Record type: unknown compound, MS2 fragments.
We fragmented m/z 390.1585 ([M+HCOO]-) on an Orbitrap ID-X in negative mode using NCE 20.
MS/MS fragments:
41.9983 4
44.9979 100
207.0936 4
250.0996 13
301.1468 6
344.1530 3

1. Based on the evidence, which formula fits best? C17H20FN5O2
2. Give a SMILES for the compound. Cc1[nH]ncc1CNC(=O)N1CCN(C(=O)c2cccc(F)c2)CC1
